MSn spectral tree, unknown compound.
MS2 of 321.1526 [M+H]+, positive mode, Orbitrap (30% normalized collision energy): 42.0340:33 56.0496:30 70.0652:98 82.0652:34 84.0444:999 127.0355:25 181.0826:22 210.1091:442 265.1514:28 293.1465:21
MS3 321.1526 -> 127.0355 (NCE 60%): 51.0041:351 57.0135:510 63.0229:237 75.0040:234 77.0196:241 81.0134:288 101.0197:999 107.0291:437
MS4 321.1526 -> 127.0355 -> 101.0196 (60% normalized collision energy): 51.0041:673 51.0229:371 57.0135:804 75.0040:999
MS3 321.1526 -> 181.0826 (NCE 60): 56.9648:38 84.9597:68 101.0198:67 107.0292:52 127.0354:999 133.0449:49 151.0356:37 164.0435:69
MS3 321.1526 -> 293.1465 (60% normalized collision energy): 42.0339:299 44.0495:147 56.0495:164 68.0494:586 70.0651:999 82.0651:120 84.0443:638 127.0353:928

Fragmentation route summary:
C16H19F2N4O+ -(C9H14N4O)-> C7H5F2+ -(C2H2)-> C5H3F2+
C16H19F2N4O+ -(C5H8N4O)-> C11H11F2+
C16H19F2N4O+ -(N2)-> C16H19F2N2O+
Molecular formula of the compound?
C16H18F2N4O
SMILES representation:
Cn1cc(C(=O)N2CCC(Cc3ccc(F)c(F)c3)CC2)nn1
